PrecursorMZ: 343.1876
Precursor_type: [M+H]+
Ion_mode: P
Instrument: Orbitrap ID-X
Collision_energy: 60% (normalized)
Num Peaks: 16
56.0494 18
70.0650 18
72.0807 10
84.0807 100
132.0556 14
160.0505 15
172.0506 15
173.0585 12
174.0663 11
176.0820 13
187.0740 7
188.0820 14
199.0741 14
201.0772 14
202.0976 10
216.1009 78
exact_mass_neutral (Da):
342.1804
State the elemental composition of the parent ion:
C17H23N6O2+
List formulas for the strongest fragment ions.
201.0772 C10H9N4O+, 199.0741 C11H9N3O+, 188.0820 C10H10N3O+, 172.0506 C9H6N3O+, 160.0505 C8H6N3O+, 84.0807 C5H10N+, 70.0650 C4H8N+, 56.0494 C3H6N+
Propose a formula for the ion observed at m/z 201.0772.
C10H9N4O+
Assign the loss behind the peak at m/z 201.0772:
C7H14N2O
Top-ranked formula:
C17H22N6O2
rdbe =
10
Substructures:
tertiary amine; aniline nitrogen; benzene ring; piperazine; imidazole
Proposed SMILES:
CCc1noc(C(C)N2CCN(c3cccc4[nH]c(=O)[nH]c34)CC2)n1
